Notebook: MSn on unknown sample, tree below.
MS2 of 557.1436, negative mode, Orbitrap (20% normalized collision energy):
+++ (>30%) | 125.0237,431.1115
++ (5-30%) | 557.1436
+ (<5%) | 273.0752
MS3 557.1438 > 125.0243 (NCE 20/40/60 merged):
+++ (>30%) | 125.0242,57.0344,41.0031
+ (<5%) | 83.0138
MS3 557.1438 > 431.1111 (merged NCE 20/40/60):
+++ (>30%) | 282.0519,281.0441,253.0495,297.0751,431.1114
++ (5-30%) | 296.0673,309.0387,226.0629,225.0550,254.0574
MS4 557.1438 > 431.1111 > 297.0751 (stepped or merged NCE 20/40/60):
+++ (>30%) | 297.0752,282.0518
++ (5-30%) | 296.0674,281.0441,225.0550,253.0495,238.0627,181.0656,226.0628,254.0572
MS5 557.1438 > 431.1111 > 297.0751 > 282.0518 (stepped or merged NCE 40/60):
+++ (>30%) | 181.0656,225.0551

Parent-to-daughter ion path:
C31H25O10- -(C25H20O7)-> C6H5O3-
C31H25O10- -(C6H6O3)-> C25H19O7- -(C8H6O2)-> C17H13O5- -(CH3)-> C16H10O5-
adduct	[M-H]-
formula	C31H26O10
smiles	COc1ccc(C2Oc3cc(O)cc(O)c3C(=O)C2c2c(O)cc3c(c2O)CC(O)C(c2ccc(O)cc2)O3)cc1
